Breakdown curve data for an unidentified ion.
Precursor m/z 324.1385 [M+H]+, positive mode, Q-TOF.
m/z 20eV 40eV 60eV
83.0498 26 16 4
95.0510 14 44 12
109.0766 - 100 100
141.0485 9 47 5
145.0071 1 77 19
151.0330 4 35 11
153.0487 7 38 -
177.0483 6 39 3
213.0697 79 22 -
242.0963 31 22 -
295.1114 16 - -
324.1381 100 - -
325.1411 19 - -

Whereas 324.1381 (C15H22N3O3S+) is the most intense fragment under gentle conditions, 109.0766 (C6H9N2+) prevails under harsh ones.
- Fragment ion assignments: 295.1114 C14H19N2O3S+, 242.0963 C10H16N3O2S+, 213.0697 C9H13N2O2S+, 177.0483 C9H9N2S+, 153.0487 C7H9N2S+, 151.0330 C7H7N2S+, 145.0071 C4H5N2O2S+, 141.0485 C6H9N2S+
- Suggest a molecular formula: C15H21N3O3S
- Inferred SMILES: Cn1cc(S(=O)(=O)NCCc2ccco2)c(C2CCCC2)n1
- Which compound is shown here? 3-cyclopentyl-N-[2-(furan-2-yl)ethyl]-1-methyl-1H-pyrazole-4-sulfonamide
